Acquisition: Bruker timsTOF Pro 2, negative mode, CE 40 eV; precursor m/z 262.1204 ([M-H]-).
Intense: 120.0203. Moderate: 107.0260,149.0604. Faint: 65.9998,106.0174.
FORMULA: C13H17N3O3
GROUPS: carboxylic acid; amide
SMILES: CCN(C(=O)c1cnc(C(=O)O)cn1)C1CCCC1
